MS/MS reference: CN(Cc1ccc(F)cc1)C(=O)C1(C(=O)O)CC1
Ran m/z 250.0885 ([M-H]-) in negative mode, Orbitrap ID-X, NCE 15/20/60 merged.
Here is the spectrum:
95.0298 (2)
134.0406 (3)
149.0276 (5)
149.0766 (32)
164.0512 (42)
191.0746 (10)
206.0979 (100)
250.0879 (21)
